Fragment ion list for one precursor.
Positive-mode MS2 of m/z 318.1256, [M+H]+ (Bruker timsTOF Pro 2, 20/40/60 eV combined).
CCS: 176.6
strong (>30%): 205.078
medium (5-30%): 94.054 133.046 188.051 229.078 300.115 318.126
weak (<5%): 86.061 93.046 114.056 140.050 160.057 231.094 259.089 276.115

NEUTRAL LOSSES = H2O (water) to 300.115
FORMULA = C16H16FN3O3
GROUPS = amide, benzene ring, pyridine, aryl fluoride
SMILES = CC(=O)NC(C)C(=O)Nc1ccc(Oc2ccc(F)cc2)cn1
NAME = 2-acetamido-N-[5-(4-fluorophenoxy)pyridin-2-yl]propanamide
